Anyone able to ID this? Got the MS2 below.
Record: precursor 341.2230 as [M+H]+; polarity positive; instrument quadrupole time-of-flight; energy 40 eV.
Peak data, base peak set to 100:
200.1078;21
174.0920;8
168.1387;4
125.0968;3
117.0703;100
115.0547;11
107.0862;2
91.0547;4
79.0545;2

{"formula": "C21H28N2O2", "smiles": "CCc1nc(C(C)NC2CCCC3OCCC23)oc1-c1ccccc1", "name": "N-[1-(4-ethyl-5-phenyl-1,3-oxazol-2-yl)ethyl]-octahydro-1-benzofuran-4-amine"}
